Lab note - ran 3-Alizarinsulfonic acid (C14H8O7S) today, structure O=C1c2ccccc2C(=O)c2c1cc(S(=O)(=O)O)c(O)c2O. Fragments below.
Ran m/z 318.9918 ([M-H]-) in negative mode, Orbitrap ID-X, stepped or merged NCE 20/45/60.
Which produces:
<79.9570, 0.02> <80.9648, 0.02> <167.0498, 0.04> <210.0316, 0.05>
<211.0393, 0.12> <227.0343, 0.02> <238.0265, 0.03> <239.0340, 0.77>
<255.0289, 0.09> <318.9903, 1.00>
